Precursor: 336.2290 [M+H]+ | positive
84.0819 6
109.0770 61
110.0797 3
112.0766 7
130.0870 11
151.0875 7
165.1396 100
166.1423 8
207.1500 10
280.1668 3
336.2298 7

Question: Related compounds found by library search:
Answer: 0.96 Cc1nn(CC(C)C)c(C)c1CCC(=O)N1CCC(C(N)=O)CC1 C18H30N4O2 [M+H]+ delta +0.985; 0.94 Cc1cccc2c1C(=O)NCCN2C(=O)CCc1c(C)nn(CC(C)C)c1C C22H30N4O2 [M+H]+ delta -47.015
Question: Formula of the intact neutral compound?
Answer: C18H29N3O3
Question: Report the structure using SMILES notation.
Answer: Cc1nn(CC(C)C)c(C)c1CCC(=O)N1CCC(C)(C(=O)O)C1
Question: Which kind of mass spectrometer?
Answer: Bruker timsTOF Pro 2
Question: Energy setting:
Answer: 40 eV
Question: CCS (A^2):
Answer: 181.2
